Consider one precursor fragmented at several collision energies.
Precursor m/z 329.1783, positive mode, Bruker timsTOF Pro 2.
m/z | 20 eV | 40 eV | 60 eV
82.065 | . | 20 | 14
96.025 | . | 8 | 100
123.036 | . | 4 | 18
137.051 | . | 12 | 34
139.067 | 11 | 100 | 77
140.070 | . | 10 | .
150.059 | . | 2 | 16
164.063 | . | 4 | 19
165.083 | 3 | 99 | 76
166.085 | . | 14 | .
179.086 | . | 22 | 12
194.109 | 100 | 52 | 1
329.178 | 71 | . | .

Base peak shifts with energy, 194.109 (C10H13FN3+) first, then 96.025 (C5H3FN+) at the top of the ramp.
1. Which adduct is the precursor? [M+H]+
2. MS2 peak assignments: 194.109 C10H13FN3+, 165.083 C9H10FN2+, 164.063 C8H7FN3+, 150.059 C8H7FN2+, 139.067 C7H8FN2+, 137.051 C7H6FN2+, 123.036 C6H4FN2+, 96.025 C5H3FN+
3. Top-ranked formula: C18H21FN4O
4. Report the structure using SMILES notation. CN(C(=O)CN1CCN(c2ccc(F)cn2)CC1)c1ccccc1
